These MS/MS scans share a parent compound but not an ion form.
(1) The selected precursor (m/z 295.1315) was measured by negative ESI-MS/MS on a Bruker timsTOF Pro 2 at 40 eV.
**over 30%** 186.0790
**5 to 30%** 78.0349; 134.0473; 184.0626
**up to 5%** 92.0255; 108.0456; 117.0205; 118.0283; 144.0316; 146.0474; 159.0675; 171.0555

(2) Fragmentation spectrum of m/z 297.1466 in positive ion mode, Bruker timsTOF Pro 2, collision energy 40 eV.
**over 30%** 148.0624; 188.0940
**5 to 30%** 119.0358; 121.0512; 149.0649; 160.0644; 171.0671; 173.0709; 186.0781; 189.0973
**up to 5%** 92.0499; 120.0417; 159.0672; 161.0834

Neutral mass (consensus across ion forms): 296.1388 from 295.1315 as [M-H]-, 296.1393 from 297.1466 as [M+H]+
Question: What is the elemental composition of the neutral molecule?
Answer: C15H16N6O
Question: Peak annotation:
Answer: from the [M-H]- precursor, 186.0790 C9H8N5-; 184.0626 C9H6N5-; 134.0473 C5H4N5-; 117.0205 C5HN4-; 78.0349 C5H4N-
Question: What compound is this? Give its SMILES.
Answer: c1cc(COC2CCN(c3ncnc4nc[nH]c34)C2)ccn1
Question: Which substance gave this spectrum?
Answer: 6-{3-[(pyridin-4-yl)methoxy]pyrrolidin-1-yl}-7H-purine
